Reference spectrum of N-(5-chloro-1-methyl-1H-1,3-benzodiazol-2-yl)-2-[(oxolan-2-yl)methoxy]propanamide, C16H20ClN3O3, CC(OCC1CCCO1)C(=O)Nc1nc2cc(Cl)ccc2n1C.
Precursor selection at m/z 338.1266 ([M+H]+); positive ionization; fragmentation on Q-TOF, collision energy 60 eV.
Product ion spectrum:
<msms>
  <pt moz="131.061" height="16"/>
  <pt moz="132.069" height="13"/>
  <pt moz="147.080" height="12"/>
  <pt moz="152.014" height="10"/>
  <pt moz="153.022" height="13"/>
  <pt moz="158.072" height="9"/>
  <pt moz="165.022" height="14"/>
  <pt moz="166.030" height="71"/>
  <pt moz="167.030" height="42"/>
  <pt moz="172.087" height="10"/>
  <pt moz="173.095" height="5"/>
  <pt moz="180.033" height="6"/>
  <pt moz="182.049" height="21"/>
  <pt moz="192.033" height="34"/>
  <pt moz="193.040" height="21"/>
  <pt moz="208.064" height="100"/>
</msms>
